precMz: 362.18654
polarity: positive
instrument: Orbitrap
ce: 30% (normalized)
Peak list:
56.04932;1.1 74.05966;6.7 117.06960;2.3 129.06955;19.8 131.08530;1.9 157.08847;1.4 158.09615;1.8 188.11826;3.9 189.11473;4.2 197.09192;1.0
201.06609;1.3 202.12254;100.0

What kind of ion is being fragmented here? [M+H]+. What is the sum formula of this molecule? C22H23N3O2. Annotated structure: Cc1ccccc1-c1noc(CN2CCOC3(CCc4ccccc43)C2)n1.
